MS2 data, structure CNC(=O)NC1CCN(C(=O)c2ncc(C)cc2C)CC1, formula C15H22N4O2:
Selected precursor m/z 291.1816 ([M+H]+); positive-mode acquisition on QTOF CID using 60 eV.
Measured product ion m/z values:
mass, Abund
77.0386, 48
79.0544, 45
106.0655, 100
